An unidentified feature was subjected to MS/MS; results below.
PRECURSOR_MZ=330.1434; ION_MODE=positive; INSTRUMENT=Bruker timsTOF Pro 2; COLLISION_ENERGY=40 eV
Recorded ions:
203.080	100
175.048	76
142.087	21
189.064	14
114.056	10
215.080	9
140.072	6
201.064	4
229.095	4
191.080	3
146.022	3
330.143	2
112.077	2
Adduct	[M+H]+
Formula	C15H18F3N3O2
Name	3-{4-[5-(trifluoromethyl)pyridin-2-yl]-1,4-diazepan-1-yl}oxolan-2-one
Smiles	O=C1OCCC1N1CCCN(c2ccc(C(F)(F)F)cn2)CC1
